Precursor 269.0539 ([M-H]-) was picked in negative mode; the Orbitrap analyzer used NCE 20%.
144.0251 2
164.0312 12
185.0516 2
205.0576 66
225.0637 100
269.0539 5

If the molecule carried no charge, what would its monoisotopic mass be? 270.0616. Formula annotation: C12H9F3N2O2. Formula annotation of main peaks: 225.0637 C11H8F3N2-; 205.0576 C11H7F2N2-. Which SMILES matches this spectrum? Cc1nn(-c2cccc(F)c2)c(C(F)F)c1C(=O)O.
